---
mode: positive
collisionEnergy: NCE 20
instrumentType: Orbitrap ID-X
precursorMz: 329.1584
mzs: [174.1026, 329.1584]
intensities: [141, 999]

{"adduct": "[M+H]+", "formula": "C15H19F3N4O", "smiles": "CN(C(=O)CCC(F)(F)F)C1CN(c2cc3c(nn2)CCC3)C1"}
